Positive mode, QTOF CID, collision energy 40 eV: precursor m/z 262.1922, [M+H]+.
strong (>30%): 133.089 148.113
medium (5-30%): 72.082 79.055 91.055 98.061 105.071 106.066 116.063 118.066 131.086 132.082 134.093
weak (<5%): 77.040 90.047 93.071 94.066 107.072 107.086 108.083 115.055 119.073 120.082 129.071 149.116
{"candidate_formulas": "C15H23N3O (+3.1 ppm), C13H28NO2P (-3.2 ppm), C12H27N3OS (-9.8 ppm); 6 CHNOPSFCl formulas within 10 ppm", "formula": "C15H23N3O", "fragments": "148.113 C10H14N+; 133.089 C9H11N+; 132.082 C9H10N+; 131.086 C10H11+; 106.066 C7H8N+; 98.061 C5H8NO+; 91.055 C7H7+; 72.082 C4H10N+", "smiles": "CC(C)Nc1cccc(CNC(=O)N2CCCC2)c1"}
